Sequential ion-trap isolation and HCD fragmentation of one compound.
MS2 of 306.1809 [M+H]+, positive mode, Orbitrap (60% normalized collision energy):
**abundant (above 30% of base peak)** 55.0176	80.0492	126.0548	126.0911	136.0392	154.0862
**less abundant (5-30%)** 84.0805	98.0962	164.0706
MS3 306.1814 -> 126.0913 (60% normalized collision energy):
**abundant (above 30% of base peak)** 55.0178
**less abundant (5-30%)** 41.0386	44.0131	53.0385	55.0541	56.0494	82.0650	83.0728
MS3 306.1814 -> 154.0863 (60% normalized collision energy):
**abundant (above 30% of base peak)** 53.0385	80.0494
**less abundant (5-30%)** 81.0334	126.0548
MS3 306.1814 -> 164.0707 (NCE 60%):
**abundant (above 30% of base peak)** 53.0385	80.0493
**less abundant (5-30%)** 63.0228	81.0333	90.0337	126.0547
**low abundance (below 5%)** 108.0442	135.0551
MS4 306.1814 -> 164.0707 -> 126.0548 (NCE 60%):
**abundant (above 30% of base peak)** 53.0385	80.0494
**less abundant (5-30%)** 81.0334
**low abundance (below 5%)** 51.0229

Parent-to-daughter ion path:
C16H24N3O3+ -(C9H12N2O2)-> C7H12NO+
C16H24N3O3+ -(C8H12N2O)-> C8H12NO2+
C16H24N3O3+ -(C7H14N2O)-> C9H10NO2+ -(C3H2)-> C6H8NO2+
{"formula": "C16H23N3O3", "smiles": "CCOc1cccc(CC(=O)NC2CCC(=O)NC2(C)C)n1"}
